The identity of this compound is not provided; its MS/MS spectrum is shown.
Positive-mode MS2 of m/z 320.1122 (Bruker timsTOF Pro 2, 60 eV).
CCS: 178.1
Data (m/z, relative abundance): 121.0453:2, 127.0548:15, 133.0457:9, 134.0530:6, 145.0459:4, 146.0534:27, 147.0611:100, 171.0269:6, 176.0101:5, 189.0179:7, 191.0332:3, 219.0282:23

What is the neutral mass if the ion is [M+H]+? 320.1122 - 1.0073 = 319.1049 Da.
56 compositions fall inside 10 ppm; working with C17H18FNO2S (+2.2 ppm; RDBE 9).
Proposed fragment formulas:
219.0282 C12H8FOS+, loss of C5H11NO
189.0179 C11H6FS+, loss of C6H13NO2
Identification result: 1-[4-(4-fluorophenyl)-5-methylthiophene-2-carbonyl]-3-methylpyrrolidin-3-ol (C17H18FNO2S) with SMILES Cc1sc(C(=O)N2CCC(C)(O)C2)cc1-c1ccc(F)cc1.
